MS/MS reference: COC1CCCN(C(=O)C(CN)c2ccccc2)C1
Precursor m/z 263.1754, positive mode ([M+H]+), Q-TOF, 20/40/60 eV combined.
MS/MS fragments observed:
mz,intensity,formula
246.150,100,C15H20NO2+
84.082,54,C5H10N+
116.108,43,C6H14NO+
263.176,39,C15H23N2O2+
216.139,38,C14H18NO+
142.087,22,C7H12NO2+
234.150,20,C14H20NO2+
91.055,17,C7H7+
103.055,5,C8H7+
184.112,4,C13H14N+
82.066,4,C5H8N+
70.066,3,C4H8N+
120.081,3,C8H10N+
218.155,3,C14H20NO+
202.124,2,C13H16NO+
110.061,2,C6H8NO+
